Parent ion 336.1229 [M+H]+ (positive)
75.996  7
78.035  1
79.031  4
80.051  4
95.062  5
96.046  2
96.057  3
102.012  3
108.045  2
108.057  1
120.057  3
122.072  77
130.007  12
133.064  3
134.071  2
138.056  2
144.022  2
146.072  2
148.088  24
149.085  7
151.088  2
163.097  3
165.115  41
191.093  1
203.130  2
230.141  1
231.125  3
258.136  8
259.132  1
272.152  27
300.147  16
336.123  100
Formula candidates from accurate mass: C10H21ClF3N5S (-0.6 ppm), C12H19ClFN5O3 (-1.3 ppm), C15H18ClN5O2 (+2.2 ppm), C8H14F5N7O2 (+8.1 ppm); 68 CHNOPSFCl formulas within 10 ppm
Empirical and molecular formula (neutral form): C15H18ClN5O2
Which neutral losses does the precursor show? ClH (hydrogen chloride) to 300.147
Give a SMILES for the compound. Cc1noc(Cl)c1CCC(=O)N1CCN(c2ncccn2)CC1
Instrument: Bruker timsTOF Pro 2
Which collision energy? 20/40/60 eV combined
CCS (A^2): 164.2
